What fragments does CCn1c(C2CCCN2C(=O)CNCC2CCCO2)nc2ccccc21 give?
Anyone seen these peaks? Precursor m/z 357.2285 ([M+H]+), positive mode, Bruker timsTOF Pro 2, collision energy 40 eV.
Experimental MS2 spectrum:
70.0661 | 4 "C4H8N+" / 114.0920 | 16 "C6H12NO+" / 119.0609 | 3 "C7H7N2+" / 147.0922 | 100 "C9H11N2+" / 159.0926 | 2 "C10H11N2+" / 187.0870 | 2 / 199.1236 | 42 "C13H15N2+" / 216.1501 | 12 "C13H18N3+" / 228.1497 | 2 "C14H18N3+" / 256.1448 | 18 "C15H18N3O+"
CCS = 180.8
